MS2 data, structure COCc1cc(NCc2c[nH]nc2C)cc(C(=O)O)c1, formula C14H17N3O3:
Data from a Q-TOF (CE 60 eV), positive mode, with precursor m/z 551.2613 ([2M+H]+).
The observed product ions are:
m/e	Rel. Int.	assignment
95.061	100	C5H7N2+
162.056	81	C9H8NO2+
200.120	14
226.100	19	C13H12N3O+
244.110	12	C13H14N3O2+
Collision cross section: 213.8
